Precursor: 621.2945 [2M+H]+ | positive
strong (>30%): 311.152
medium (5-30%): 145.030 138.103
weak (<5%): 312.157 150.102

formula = C17H18N4O2
fragments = 311.152 C17H19N4O2+; 145.030 C9H5O2+; 138.103 C7H12N3+
smiles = c12ccccc1c(C(=O)NCc1nnc(C3CCC3)n1C)co2
name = N-[(5-cyclobutyl-4-methyl-4H-1,2,4-triazol-3-yl)methyl]-1-benzofuran-3-carboxamide
instrument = Bruker timsTOF Pro 2
collision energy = 20/40/60 eV combined
ccs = 240.2
